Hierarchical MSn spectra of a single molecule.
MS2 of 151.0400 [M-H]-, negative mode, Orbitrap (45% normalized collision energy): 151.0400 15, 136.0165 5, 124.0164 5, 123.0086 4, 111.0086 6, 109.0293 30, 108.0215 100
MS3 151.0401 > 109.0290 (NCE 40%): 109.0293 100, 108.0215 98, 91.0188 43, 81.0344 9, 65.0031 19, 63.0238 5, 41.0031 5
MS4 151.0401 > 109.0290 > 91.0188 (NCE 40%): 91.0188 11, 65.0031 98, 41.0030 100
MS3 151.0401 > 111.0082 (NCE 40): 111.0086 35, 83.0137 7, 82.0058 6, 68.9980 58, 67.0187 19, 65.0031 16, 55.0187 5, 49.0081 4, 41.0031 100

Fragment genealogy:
C8H7O3- -(C2H2O)-> C6H5O2- -(H2O)-> C6H3O-
C8H7O3- -(C3H4)-> C5H3O3-
1. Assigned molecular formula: C8H8O3
2. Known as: 3',4'-Dihydroxyacetophenone
3. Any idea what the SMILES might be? CC(=O)c1ccc(O)c(O)c1
4. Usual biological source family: Pinaceae
